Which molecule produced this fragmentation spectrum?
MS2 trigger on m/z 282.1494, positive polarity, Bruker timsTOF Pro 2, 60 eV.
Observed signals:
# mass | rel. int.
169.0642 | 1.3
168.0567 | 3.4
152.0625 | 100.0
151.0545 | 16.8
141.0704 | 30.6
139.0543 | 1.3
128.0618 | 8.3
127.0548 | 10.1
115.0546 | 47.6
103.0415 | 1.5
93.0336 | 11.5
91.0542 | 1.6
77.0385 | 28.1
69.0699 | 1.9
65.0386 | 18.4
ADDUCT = [M+H]+
DIAGNOSTIC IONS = 77.0385 = phenyl
FORMULA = C18H19NO2
GROUPS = amide, benzene ring
SMILES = O=C(NC1CCCC1)c1cccc(Oc2ccccc2)c1
NAME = N-cyclopentyl-3-phenoxybenzamide
